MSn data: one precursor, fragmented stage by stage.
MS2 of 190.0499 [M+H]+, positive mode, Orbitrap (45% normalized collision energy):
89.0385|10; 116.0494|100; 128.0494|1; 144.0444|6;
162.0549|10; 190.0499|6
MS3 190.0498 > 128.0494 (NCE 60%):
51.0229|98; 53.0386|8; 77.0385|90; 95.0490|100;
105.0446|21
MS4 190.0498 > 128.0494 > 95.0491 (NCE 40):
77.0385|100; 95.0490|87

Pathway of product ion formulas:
C10H8NO3+ -(CH2O3)-> C9H6N+
- Deduce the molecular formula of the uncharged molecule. C10H7NO3
- Propose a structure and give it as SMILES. O=C(O)c1coc(-c2ccccc2)n1
